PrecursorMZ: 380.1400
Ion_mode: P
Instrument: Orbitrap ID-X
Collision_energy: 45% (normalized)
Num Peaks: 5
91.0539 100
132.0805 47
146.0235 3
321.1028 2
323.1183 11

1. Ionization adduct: [M+H]+
2. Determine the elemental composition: C24H17N3O2
3. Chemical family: Pyrimidodiazepines
4. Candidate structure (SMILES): CN1C(=O)c2ccccc2-n2c(nc3ccccc3c2=O)C1=Cc1ccccc1
5. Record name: Benzomalvin B
